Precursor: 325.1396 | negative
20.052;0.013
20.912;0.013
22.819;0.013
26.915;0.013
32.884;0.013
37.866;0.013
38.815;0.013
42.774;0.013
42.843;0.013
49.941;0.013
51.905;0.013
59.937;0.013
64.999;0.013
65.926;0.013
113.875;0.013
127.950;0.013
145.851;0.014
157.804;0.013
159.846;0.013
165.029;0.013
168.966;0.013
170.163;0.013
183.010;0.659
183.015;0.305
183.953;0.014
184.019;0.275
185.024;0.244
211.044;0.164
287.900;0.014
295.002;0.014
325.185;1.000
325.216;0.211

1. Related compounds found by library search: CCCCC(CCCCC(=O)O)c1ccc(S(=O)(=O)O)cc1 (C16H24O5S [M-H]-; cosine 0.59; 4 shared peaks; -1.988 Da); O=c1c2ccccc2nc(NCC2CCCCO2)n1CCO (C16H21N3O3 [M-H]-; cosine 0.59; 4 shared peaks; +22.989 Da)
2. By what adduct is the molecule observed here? [M-H]-
3. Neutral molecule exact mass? 326.1467
4. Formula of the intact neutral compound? C14H17F3N6
5. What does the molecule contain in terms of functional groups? pyrimidine; trifluoromethyl
6. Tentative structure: c12nnc(CNc3cc(C)nc(C)n3)n1CCC(C(F)(F)F)C2
7. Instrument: Bruker timsTOF Pro 2
8. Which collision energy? 20/40/60 eV combined
9. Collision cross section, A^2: 197.1
